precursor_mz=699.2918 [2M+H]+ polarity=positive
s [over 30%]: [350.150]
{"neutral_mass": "349.1426", "formula": "C20H19N3O3", "precursor_ion": "C40H39N6O6+", "fragments": "350.150 C20H20N3O3+", "instrument": "Bruker timsTOF Pro 2", "collision_energy": "20 eV", "ccs": "259.3"}
